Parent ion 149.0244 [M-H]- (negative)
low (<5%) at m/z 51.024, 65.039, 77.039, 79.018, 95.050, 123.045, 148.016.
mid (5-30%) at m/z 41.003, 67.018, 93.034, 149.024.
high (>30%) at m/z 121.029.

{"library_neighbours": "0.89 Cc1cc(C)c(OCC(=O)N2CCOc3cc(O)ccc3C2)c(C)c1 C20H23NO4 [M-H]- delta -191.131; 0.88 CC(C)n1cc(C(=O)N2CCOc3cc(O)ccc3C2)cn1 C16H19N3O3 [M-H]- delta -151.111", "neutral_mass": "150.0317", "formula": "C8H6O3", "class": "Organoheterocyclic compounds > Benzofurans", "smiles": "O=C1COc2cc(O)ccc21", "name": "6-hydroxybenzofuran-3(2H)-one", "instrument": "Orbitrap ID-X", "collision_energy": "NCE 45"}
